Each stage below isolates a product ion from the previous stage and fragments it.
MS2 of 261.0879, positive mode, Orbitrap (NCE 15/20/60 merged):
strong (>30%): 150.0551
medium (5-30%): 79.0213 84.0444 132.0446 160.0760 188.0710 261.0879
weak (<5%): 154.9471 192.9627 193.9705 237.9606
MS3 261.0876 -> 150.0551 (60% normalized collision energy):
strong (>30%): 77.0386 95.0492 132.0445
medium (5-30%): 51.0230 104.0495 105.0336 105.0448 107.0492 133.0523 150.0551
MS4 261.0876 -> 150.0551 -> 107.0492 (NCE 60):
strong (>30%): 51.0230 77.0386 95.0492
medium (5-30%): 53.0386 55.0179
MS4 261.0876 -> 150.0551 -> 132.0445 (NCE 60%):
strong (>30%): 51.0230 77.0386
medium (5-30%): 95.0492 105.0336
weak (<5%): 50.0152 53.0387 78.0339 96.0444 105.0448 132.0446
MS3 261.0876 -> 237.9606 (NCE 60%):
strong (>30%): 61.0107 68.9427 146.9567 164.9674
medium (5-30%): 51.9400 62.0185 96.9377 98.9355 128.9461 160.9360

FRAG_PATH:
C13H13N2O4+ -(C5H5NO2)-> C8H8NO2+ -(CHNO)-> C7H7O+
C13H13N2O4+ -(C5H5NO2)-> C8H8NO2+ -(H2O)-> C8H6NO+
adduct	[M+H]+
formula	C13H12N2O4
smiles	O=C1CCC(N2Cc3cc(O)ccc3C2=O)C(=O)N1
